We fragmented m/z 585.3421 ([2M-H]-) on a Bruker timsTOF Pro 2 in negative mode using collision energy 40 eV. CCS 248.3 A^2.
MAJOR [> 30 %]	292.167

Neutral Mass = 293.1739
Precursor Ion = C30H45N6O6-
Formula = C15H23N3O3
Rdbe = 6
Smiles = CCC(CC)n1nccc1C(=O)NC1(C(=O)O)CCCC1
